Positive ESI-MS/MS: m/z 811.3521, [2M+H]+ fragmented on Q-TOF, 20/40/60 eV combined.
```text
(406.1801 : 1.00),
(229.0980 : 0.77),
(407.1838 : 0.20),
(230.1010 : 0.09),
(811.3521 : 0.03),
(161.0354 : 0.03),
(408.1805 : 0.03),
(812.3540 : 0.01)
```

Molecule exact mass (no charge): 405.1722
Candidate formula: C20H27N3O4S
Ion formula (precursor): C40H55N6O8S2+
Exercise: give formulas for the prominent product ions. 229.0980 C13H13N2O2+
What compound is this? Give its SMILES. CS(=O)(=O)C1CCCN(C(=O)c2ccc3c(c2)[nH]c(=O)n3C2CCCC2)CC1
